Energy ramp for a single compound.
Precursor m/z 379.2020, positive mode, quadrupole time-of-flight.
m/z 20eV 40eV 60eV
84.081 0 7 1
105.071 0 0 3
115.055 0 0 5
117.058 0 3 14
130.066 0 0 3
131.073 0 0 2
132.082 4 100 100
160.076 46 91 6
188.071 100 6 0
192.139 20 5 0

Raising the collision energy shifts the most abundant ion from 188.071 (C11H10NO2+) to 132.082 (C9H10N+).
{"adduct": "[M+H]+", "fragments": "192.139 C12H18NO+; 188.071 C11H10NO2+; 160.076 C10H10NO+; 132.082 C9H10N+; 117.058 C8H7N+", "formula": "C23H26N2O3", "smiles": "Cc1ccc(OC2CCN(C(=O)CN3C(=O)CCc4ccccc43)CC2)cc1"}
